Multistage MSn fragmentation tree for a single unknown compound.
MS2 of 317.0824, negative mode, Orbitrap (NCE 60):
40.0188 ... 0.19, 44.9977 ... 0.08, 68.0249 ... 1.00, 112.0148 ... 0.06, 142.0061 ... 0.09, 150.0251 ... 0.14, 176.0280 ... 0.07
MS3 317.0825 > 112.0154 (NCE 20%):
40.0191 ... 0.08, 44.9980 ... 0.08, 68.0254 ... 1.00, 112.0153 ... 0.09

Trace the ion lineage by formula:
C13H13N6O2S- -(C10H11N3S)-> C3H2N3O2-
Adduct: [M-H]-
Formula: C13H14N6O2S
Smiles: CCc1cc2c(NCCn3cc(C(=O)O)nn3)ncnc2s1
